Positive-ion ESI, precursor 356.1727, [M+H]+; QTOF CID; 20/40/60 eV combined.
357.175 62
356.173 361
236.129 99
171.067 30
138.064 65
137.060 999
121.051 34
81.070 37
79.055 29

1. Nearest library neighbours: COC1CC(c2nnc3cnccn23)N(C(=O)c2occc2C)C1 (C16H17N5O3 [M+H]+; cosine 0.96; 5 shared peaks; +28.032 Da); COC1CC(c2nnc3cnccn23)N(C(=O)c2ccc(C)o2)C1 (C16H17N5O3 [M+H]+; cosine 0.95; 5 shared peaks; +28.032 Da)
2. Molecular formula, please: C18H21N5O3
3. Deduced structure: CCc1oc(C(=O)N2CC(OC)CC2c2nnc3cnccn23)cc1C
4. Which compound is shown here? (2S,4R)-1-(5-ethyl-4-methylfuran-2-carbonyl)-4-methoxy-2-{[1,2,4]triazolo[4,3-a]pyrazin-3-yl}pyrrolidine
